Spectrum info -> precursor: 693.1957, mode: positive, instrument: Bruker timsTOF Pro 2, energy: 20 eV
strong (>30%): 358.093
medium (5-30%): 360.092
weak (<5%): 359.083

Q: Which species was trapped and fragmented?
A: [2M+Na]+
Q: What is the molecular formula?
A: C16H18ClN3O3
